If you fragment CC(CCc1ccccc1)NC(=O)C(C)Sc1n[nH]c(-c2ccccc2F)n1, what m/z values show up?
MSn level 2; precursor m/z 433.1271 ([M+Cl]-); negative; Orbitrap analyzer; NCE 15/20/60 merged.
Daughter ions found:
HIGH, 30-100%	397.1499 [C21H22FN4OS-], 194.0186 [C8H5FN3S-]
MID, 5-30%	193.0110, 57.9751, 162.0464, 165.0046
